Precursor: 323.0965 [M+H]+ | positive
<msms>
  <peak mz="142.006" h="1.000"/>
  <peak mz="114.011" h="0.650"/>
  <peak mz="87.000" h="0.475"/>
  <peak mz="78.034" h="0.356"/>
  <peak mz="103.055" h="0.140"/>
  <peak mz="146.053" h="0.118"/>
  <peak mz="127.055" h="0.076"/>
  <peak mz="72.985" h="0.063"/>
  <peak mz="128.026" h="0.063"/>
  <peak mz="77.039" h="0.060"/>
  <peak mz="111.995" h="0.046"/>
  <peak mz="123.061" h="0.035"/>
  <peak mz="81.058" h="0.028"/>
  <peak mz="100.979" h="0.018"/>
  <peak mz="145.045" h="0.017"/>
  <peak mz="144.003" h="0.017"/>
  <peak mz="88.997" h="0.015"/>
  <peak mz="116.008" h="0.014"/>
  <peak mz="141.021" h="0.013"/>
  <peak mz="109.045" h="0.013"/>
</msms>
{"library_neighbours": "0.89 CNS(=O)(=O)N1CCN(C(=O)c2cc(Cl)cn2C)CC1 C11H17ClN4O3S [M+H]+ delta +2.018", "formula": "C16H16ClFN2O2", "fragments": "146.053 C10H7F+; 142.006 C6H5ClNO+; 123.061 C8H8F+; 114.011 C5H5ClN+; 111.995 C5H3ClN+; 78.034 C5H4N+", "smiles": "Cn1cc(Cl)cc1C(=O)N1CC(O)CC1c1cccc(F)c1", "instrument": "Bruker timsTOF Pro 2", "collision_energy": "60 eV", "ccs": "239.4"}
